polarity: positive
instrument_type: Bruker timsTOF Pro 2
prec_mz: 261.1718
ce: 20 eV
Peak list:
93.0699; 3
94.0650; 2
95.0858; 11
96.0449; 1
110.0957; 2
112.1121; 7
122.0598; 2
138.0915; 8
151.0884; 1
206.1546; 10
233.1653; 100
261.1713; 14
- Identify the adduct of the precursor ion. [M+H]+
- MolecularFormula: C14H20N4O
- Candidate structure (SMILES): O=C(C1CCc2[nH]nnc2C1)N1CC(C2CCC2)C1
